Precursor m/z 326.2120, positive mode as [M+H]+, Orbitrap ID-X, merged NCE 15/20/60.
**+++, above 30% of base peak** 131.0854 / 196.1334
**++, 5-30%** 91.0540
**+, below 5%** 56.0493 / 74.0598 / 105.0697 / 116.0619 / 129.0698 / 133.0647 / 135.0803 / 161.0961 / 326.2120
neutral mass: 325.2042
precursor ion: C21H28NO2+
fragments: 196.1334 C11H18NO2+; 131.0854 C10H11+; 91.0540 C7H7+
diagnostic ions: 91.0540 = benzyl/tropylium
formula: C21H27NO2
class: Tetralins
groups: alcohol; secondary amine; benzene ring
smiles: CCc1ccccc1OCC(O)CNC1CCCc2ccccc21
